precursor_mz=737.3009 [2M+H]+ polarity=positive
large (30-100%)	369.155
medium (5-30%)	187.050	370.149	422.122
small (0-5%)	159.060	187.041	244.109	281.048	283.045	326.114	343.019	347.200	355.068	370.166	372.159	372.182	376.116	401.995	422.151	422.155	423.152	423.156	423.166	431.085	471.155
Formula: C17H19F3N4O2
Precursor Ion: C34H39F6N8O4+
Fragments: 187.050 C10H7N2O2+
Smiles: Cc1nnc(-c2ccc(C(=O)N3CCCN(CC(F)(F)F)CC3)cc2)o1
Instrument: Bruker timsTOF Pro 2
Collision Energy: 40 eV
Ccs: 252.7
